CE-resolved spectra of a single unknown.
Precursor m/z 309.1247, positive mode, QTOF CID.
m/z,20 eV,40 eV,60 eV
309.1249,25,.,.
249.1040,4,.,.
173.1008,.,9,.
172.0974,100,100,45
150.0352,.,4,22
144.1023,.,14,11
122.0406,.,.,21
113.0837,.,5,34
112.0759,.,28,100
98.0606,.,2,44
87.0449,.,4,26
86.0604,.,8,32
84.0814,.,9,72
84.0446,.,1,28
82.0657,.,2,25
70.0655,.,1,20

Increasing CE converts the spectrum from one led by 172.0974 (C8H14NO3+) to one led by 112.0759 (C6H10NO+).
What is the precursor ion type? [M+H]+. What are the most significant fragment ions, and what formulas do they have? 172.0974 C8H14NO3+; 150.0352 C8H5FNO+; 144.1023 C7H14NO2+; 122.0406 C7H5FN+; 113.0837 C6H11NO+; 112.0759 C6H10NO+; 98.0606 C5H8NO+; 87.0449 C4H7O2+. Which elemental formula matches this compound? C15H17FN2O4. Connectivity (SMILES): COC(=O)C1CN(Cc2nc3cc(F)ccc3o2)CC(C)O1.
